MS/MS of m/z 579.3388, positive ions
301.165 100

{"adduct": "[2M+Na]+", "formula": "C14H22N4O2", "fragments": "301.165 C14H22N4NaO2+", "instrument": "Bruker timsTOF Pro 2", "collision_energy": "40 eV", "ccs": "252.7"}
